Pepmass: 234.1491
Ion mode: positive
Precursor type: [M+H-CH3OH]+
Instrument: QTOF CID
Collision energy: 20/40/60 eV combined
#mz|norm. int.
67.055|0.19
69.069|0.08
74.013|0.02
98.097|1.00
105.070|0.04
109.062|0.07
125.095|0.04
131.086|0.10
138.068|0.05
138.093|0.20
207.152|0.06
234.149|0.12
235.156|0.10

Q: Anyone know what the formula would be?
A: C15H23NO3
Q: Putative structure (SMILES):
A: COC(=O)CN(C(=O)CC1C=CCC1)C1CCCC1
